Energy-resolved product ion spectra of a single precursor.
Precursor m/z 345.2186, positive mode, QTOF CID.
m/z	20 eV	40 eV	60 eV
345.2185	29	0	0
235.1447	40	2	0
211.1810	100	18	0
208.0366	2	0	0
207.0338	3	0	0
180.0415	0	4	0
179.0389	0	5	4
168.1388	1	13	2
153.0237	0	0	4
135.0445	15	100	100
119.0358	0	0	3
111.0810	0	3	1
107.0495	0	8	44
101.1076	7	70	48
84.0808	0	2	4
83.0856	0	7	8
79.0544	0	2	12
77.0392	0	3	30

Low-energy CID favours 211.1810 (C12H23N2O+), whereas high-energy CID favours 135.0445 (C8H7O2+).
Q: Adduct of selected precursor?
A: [M+H]+
Q: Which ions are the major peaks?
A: 235.1447 C13H19N2O2+; 211.1810 C12H23N2O+; 168.1388 C10H18NO+; 135.0445 C8H7O2+; 107.0495 C7H7O+; 101.1076 C5H13N2+; 79.0544 C6H7+; 77.0392 C6H5+
Q: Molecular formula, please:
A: C20H28N2O3
Q: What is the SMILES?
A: Cc1ccc(O)c(C(=O)N2CCCN(C(=O)CC3CCCC3)CC2)c1
